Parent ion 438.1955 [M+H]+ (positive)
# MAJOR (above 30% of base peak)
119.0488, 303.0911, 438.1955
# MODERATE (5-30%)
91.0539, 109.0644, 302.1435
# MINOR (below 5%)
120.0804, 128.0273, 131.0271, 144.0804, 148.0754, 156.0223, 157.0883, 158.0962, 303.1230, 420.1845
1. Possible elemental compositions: C17H34F3NO4S2 (+0.2 ppm), C23H27N5O2S (-0.7 ppm), C13H33FN5O6PS (+2.1 ppm), C31H23N3 (-2.2 ppm), C13H28N9O6P (-4.1 ppm); 76 CHNOPSFCl formulas within 5 ppm
2. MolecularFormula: C23H27N5O2S
3. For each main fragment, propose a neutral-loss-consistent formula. 303.0911 C14H15N4O2S+; 119.0488 C8H7O+; 91.0539 C7H7+
4. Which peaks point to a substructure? 91.0539 = benzyl/tropylium
5. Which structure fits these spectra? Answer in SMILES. C(=O)(NCc1nnc(SCC(=O)Nc2c(C)cccc2CC)n1C)c1cccc(C)c1
6. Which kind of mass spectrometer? Orbitrap ID-X
7. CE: stepped or merged NCE 20/30/60
